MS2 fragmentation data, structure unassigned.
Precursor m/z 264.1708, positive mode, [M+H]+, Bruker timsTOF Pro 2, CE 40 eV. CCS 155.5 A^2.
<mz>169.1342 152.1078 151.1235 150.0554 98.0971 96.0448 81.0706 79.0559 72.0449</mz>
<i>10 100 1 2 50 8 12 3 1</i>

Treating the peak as [M+H]+ leaves a neutral of 264.1708 - 1.0073 = 263.1635 Da.
The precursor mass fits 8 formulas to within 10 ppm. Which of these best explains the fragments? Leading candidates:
C14H21N3O2 +0.6 ppm, 100%
C7H21N9S -2.0 ppm, 99%
C7H18FN9O +6.4 ppm, 100%
C7H18FN9O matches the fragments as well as C14H21N3O2; still, the formula is C14H21N3O2 (+0.6 ppm, RDBE 6).
Taking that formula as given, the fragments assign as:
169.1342 C9H17N2O+, loss of C5H5NO
152.1078 C9H14NO+, loss of C5H8N2O
98.0971 C6H12N+, loss of C8H10N2O2
96.0448 C5H6NO+, loss of C9H16N2O
81.0706 C6H9+, loss of C8H13N3O2
Best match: NCC1CCCCN1C(=O)CCn1ccccc1=O [C14H21N3O2]
